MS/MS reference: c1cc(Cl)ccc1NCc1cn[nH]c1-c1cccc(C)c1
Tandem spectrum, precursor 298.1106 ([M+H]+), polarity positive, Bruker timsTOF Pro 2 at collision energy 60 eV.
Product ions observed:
strong (>30%): 77.039 [C6H5+] 91.055 [C7H7+] 103.054 115.055 117.057 117.070 127.055 130.065 143.073 144.081 154.066 [C11H8N+] 155.061 [C10H7N2+]
medium (5-30%): 104.049 [C7H6N+] 111.000 [C6H4Cl+] 116.050 129.058 140.027 [C7H7ClN+] 142.065 [C10H8N+] 153.058 [C11H7N+] 171.092 [C11H11N2+]
Ion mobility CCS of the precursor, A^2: 178.2
